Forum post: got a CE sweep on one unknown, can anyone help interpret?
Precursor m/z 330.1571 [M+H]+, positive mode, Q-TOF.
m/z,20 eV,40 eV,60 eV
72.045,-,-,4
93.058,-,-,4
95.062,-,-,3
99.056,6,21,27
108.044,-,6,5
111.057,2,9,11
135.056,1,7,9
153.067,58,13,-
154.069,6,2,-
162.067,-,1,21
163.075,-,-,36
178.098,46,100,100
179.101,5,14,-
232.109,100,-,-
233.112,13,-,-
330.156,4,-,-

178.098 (C9H12N3O+) becomes the base peak at high energy, while 232.109 (C12H14N3O2+) holds that role at low energy.
1. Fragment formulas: 232.109 C12H14N3O2+, 178.098 C9H12N3O+, 162.067 C8H8N3O+, 153.067 C7H9N2O2+, 111.057 C5H7N2O+, 99.056 C4H7N2O+
2. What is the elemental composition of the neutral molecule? C16H19N5O3
3. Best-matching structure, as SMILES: c1c(NC(=O)CCn2nc(CC)c(CC)c(C#N)c2=O)noc1C
4. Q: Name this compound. 3-(5-cyano-3,4-diethyl-6-oxo-1,6-dihydropyridazin-1-yl)-N-(5-methyl-1,2-oxazol-3-yl)propanamide
